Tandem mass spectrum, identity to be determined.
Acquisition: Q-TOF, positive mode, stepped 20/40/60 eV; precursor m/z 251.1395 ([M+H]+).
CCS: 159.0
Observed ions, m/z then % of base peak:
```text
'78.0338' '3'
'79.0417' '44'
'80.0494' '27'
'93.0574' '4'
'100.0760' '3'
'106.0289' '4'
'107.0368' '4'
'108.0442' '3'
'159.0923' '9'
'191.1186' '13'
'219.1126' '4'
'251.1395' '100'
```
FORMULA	C13H18N2O3
SMILES	c1(C(=O)N2CC(OC)CC2COC)ccncc1
